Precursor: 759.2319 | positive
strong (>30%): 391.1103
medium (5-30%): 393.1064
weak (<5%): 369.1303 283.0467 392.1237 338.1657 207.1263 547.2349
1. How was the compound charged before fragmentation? [2M+Na]+
2. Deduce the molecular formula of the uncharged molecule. C17H21FN2O4S
3. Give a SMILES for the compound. O=C1CCCN1CC(=O)N(Cc1ccccc1F)C1CCS(=O)(=O)C1
4. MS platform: Bruker timsTOF Pro 2
5. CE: 40 eV
6. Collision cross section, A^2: 253.3
